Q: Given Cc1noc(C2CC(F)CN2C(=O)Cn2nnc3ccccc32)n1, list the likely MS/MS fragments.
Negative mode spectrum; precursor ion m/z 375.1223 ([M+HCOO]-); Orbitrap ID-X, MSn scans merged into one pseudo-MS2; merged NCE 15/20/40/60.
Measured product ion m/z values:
41.998 498 CNO-
44.998 999
66.035 149 C4H4N-
91.030 81 C5H3N2-
102.035 116
118.041 164 C6H4N3-
150.067 53 C7H8N3O-
158.036 305 C8H4N3O-
215.130 648
225.078 179 C12H9N4O-
240.089 55
245.084 61 C12H10FN4O-
272.095 78
273.079 71
329.117 939 C15H14FN6O2-
